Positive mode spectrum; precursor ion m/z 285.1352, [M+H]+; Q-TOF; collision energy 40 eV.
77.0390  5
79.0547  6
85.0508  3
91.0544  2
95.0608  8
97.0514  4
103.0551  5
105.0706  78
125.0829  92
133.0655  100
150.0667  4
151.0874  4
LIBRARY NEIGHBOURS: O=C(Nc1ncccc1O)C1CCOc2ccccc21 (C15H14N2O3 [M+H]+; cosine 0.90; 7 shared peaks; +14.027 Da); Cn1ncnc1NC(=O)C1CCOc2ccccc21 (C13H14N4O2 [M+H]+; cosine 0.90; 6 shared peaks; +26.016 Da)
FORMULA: C15H16N4O2
FRAGMENTS: 133.0655 C9H9O+; 125.0829 C5H9N4+; 105.0706 C8H9+
GROUPS: amide, benzene ring
SMILES: O=C(Nc1nncn1C1CC1)C1CCOc2ccccc21
